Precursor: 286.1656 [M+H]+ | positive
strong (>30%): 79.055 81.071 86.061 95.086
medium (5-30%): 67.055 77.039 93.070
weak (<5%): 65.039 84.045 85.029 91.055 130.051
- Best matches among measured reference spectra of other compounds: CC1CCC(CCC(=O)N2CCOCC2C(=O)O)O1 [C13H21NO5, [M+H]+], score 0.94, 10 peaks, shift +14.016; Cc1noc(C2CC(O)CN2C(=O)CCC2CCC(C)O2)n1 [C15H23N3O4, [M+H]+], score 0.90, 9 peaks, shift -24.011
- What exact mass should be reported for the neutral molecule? 285.1576
- Possible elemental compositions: C15H27NS2 (-0.6 ppm), C14H23NO5 (+2.5 ppm), C12H25F2NO2S (+3.2 ppm); 13 CHNOPSFCl formulas within 10 ppm
- Elemental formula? C14H23NO5
- Which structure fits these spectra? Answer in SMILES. CC1CCC(CCC(=O)N2CCOCC2CC(=O)O)O1
- Exam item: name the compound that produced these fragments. 2-{4-[3-(5-methyloxolan-2-yl)propanoyl]morpholin-3-yl}acetic acid
- Which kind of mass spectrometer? Bruker timsTOF Pro 2
- Energy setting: 60 eV
- Collision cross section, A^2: 163.6
